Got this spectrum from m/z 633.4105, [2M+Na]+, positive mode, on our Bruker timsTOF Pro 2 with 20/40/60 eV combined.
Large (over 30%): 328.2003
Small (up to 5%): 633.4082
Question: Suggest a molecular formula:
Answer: C17H27N3O2
Question: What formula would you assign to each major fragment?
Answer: 328.2003 C17H27N3NaO2+
